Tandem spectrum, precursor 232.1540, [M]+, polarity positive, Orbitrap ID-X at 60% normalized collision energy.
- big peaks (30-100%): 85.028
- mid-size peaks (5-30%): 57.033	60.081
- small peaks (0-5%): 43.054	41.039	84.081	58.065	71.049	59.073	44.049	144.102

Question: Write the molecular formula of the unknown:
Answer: C11H22NO4+
Question: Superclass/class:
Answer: Fatty acid esters
Question: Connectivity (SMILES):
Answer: CCCC(=O)OC(CC(=O)O)C[N+](C)(C)C
Question: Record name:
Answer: O-Butanoylcarnitine
